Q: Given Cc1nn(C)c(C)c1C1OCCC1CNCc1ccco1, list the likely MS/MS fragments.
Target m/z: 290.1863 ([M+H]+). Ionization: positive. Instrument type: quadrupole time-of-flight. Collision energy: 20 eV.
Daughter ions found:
Mass;Relative %;annotation
81.0333;21;C5H5O+
110.0598;29;C6H8NO+
111.0920;12;C6H11N2+
181.1342;100;C10H17N2O+
290.1861;37;C16H24N3O2+
